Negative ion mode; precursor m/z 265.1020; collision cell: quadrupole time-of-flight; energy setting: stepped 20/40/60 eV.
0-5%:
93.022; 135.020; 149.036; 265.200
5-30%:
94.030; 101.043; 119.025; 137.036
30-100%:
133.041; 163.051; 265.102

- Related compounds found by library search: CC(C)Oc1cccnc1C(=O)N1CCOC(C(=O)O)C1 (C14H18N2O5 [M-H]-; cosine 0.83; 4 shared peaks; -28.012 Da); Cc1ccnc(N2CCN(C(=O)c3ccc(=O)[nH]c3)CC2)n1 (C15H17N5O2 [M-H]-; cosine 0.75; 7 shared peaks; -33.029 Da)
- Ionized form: [M-H]-
- Which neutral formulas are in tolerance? C21H14 (-1.0 ppm), C13H18N2O2S (+1.4 ppm), C12H20ClFO3 (+2.9 ppm), C11H23O3PS (-4.8 ppm), C9H18N2O7 (-8.0 ppm); 21 CHNOPSFCl formulas within 10 ppm
- Which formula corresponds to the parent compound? C13H18N2O2S
- Ion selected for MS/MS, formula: C13H17N2O2S-
- Substructures: amide; thioether; pyridine
- Deduced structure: O=C(NCCSC1CCCC1)c1ccc(O)nc1
